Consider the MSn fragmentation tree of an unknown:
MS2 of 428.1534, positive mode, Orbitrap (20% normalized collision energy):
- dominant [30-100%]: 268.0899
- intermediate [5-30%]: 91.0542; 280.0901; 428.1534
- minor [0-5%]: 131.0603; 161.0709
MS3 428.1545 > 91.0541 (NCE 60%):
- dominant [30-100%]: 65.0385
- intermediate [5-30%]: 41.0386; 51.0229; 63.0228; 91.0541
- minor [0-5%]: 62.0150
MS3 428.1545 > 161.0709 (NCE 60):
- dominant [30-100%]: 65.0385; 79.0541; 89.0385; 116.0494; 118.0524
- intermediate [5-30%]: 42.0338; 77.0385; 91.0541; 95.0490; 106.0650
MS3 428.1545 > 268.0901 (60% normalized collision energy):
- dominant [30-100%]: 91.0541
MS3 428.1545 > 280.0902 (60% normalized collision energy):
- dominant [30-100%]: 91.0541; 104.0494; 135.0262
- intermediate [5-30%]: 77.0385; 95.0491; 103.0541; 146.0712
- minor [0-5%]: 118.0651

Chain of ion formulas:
C24H22N5OS+ -(C17H15N5OS)-> C7H7+
C24H22N5OS+ -(C15H13N3S)-> C9H9N2O+
C24H22N5OS+ -(C9H8N2O)-> C15H14N3S+
C24H22N5OS+ -(C8H8N2O)-> C16H14N3S+
adduct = [M+H]+
formula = C24H21N5OS
smiles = Cc1[nH]c(=O)c(C#N)c(C)c1CSc1nnc(-c2ccccc2)n1Cc1ccccc1
